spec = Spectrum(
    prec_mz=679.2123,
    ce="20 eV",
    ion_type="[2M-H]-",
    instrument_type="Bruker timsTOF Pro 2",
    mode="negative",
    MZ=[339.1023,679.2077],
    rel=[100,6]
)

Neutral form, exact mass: 340.1093
Formula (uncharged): C15H20N2O5S
For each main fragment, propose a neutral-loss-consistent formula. 339.1023 C15H19N2O5S-
